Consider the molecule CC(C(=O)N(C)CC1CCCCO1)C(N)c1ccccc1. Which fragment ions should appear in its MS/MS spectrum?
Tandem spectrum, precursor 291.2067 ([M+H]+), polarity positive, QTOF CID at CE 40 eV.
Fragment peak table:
major	97.065 [C6H9O+], 117.070 [C9H9+], 106.066 [C7H8N+], 130.123 [C7H16NO+], 128.108 [C7H14NO+]
moderate	168.139 [C10H18NO+], 156.103 [C8H14NO2+], 79.055 [C6H7+], 186.149 [C10H20NO2+], 145.065 [C10H9O+], 81.070 [C6H9+], 88.040, 115.055 [C9H7+], 112.112 [C7H14N+], 91.055 [C7H7+], 108.081 [C7H10N+]
